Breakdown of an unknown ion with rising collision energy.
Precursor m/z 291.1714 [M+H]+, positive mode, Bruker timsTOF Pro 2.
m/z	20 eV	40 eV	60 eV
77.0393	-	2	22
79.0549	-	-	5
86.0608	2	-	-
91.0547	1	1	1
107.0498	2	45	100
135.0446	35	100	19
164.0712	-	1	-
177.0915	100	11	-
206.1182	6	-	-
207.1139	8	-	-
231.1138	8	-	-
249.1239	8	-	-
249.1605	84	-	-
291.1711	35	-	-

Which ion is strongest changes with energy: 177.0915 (C11H13O2+) at the low end, 107.0498 (C7H7O+) at the high end.
fragments	249.1605 C14H21N2O2+; 177.0915 C11H13O2+; 135.0446 C8H7O2+; 107.0498 C7H7O+; 77.0393 C6H5+
formula	C16H22N2O3
smiles	CC(C)OC(=O)c1ccc(CN2CCNC(=O)CC2)cc1
